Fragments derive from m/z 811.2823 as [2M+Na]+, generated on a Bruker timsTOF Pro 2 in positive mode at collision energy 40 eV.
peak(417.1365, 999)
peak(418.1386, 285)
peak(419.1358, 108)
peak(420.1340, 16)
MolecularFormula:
C21H22N4O2S
